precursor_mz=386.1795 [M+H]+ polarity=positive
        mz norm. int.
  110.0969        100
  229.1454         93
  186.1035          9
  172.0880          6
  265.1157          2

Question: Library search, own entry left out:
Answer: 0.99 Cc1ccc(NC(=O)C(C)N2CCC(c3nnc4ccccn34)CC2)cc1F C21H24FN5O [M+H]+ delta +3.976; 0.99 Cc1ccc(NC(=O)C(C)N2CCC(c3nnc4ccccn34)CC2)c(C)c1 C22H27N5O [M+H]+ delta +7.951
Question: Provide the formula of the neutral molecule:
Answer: C20H21F2N5O
Question: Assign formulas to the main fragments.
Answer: 110.0969 C7H12N+
Question: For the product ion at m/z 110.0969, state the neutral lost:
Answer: C13H10F2N4O
Question: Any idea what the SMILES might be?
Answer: CC(C(=O)Nc1cc(F)ccc1F)N1CCC(c2nnc3ccccn23)CC1
Question: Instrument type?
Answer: Bruker timsTOF Pro 2
Question: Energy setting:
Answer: 40 eV
Question: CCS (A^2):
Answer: 192.4
